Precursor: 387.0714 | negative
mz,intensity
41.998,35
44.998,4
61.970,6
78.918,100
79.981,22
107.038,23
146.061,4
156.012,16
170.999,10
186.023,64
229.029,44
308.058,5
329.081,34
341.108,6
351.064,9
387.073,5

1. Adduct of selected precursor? [M-H]-
2. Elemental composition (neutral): C19H21BrN2O2
3. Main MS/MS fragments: 146.061 C9H8NO-; 107.038 C6H5NO-; 78.918 Br-; 41.998 CNO-
4. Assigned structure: CC(C)(C(=O)NCc1cc2c([nH]c1=O)CCC2)c1ccccc1Br
5. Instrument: Orbitrap ID-X, MSn scans merged into one pseudo-MS2
6. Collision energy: NCE 20/30/40/60 merged
